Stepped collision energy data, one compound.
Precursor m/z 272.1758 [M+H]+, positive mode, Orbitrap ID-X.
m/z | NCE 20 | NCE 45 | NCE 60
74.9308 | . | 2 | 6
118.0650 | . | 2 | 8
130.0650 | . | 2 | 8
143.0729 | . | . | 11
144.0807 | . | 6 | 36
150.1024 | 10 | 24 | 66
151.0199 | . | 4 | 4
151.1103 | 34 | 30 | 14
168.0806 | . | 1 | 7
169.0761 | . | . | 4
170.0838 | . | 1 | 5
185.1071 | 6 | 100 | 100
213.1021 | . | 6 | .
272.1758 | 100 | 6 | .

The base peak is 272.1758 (C16H22N3O+) when the collision energy is low and 185.1071 (C12H13N2+) when it is high.
{"formula": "C16H21N3O", "smiles": "c1cccc(-n2nc(C)c(CC(=O)NC(C)C)c2C)c1"}
